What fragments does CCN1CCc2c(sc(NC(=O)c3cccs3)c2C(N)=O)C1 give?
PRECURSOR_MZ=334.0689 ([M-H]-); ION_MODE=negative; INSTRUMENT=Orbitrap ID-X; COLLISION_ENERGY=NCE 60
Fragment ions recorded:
[41.998=0.40[CNO-] 82.995=0.24[C4H3S-] 90.034=0.05 126.001=0.04[C5H4NOS-] 142.962=0.05 150.001=1.00[C7H4NOS-] 193.007=0.09[C8H5N2O2S-] 258.999=0.14[C12H7N2OS2-]]
